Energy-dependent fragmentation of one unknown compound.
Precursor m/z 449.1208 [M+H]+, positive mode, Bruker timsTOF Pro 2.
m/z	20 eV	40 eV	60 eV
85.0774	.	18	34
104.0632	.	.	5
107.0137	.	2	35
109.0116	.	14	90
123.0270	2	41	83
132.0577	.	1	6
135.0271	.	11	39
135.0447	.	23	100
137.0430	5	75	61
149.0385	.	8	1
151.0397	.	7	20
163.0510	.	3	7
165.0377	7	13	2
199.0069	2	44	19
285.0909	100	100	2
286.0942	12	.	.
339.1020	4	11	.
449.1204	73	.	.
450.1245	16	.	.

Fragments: 339.1020 C15H19N2O5S+; 199.0069 C8H7O4S+; 165.0377 C9H9OS+; 137.0430 C8H9S+; 135.0447 C8H7O2+; 135.0271 C8H7S+; 123.0270 C7H7S+; 109.0116 C6H5S+
Formula: C21H24N2O5S2
Name: 1-[4-(2,3-dihydro-1,4-benzodioxine-6-sulfonyl)piperazin-1-yl]-3-(phenylsulfanyl)propan-1-one
Smiles: O=C(CCSc1ccccc1)N1CCN(S(=O)(=O)c2ccc3c(c2)OCCO3)CC1
